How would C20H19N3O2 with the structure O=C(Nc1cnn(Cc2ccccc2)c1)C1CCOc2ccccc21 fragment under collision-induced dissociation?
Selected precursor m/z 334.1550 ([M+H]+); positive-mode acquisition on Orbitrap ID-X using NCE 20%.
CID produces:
91.0541:100[C7H7+] 174.1026:42[C10H12N3+] 334.1550:31[C20H20N3O2+] 223.1119:17 133.0648:15[C9H9O+] 84.0555:13[C3H6N3+] 256.1079:3[C14H14N3O2+]
